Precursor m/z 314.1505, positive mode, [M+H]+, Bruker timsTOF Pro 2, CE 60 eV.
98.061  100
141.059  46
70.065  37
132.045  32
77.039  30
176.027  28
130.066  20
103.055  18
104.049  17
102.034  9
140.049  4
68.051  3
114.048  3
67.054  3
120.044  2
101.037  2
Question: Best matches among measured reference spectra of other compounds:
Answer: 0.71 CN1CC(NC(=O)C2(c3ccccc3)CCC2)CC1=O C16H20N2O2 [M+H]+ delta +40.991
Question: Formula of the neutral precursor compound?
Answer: C17H19N3O3
Question: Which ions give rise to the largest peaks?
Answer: 141.059 C10H7N+; 98.061 C5H8NO+; 70.065 C4H8N+
Question: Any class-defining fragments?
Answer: 77.039 = phenyl
Question: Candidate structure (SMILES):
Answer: N#Cc1ccc(OC2CN(C(=O)CC3CCCC(=O)N3)C2)cc1
Question: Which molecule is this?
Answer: 4-({1-[2-(6-oxopiperidin-2-yl)acetyl]azetidin-3-yl}oxy)benzonitrile
